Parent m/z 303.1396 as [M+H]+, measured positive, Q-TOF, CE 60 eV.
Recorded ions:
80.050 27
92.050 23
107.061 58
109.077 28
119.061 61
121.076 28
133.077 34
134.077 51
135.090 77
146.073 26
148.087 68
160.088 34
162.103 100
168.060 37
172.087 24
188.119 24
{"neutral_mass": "302.1314", "precursor_ion": "C14H19N6S+", "fragments": "162.103 C9H12N3+; 148.087 C8H10N3+; 119.061 C7H7N2+", "formula": "C14H18N6S", "rdbe": "9", "groups": "aniline nitrogen, piperazine, pyrimidine", "name": "1-{5H,6H,7H-cyclopenta[d]pyrimidin-4-yl}-4-(5-methyl-1,3,4-thiadiazol-2-yl)piperazine", "smiles": "Cc1nnc(N2CCN(c3ncnc4c3CCC4)CC2)s1"}
